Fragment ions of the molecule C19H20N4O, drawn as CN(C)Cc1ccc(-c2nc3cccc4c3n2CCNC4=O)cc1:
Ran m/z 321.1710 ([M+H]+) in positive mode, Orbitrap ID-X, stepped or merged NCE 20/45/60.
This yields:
```
> m/z=172.0505 | int=39 | id=C9H6N3O+
> m/z=179.0731 | int=49
> m/z=205.0764 | int=27 | id=C14H9N2+
> m/z=206.0840 | int=600 | id=C14H10N2+
> m/z=207.0920 | int=61 | id=C14H11N2+
> m/z=219.0921 | int=130 | id=C15H11N2+
> m/z=221.1077 | int=49 | id=C15H13N2+
> m/z=234.0792 | int=80 | id=C15H10N2O+
> m/z=234.1155 | int=49 | id=C16H14N2+
> m/z=247.0867 | int=25 | id=C16H11N2O+
> m/z=264.1134 | int=74 | id=C16H14N3O+
> m/z=275.1058 | int=97 | id=C17H13N3O+
> m/z=276.1133 | int=1000 | id=C17H14N3O+
> m/z=277.1215 | int=727 | id=C17H15N3O+
> m/z=321.1708 | int=635 | id=C19H21N4O+
```
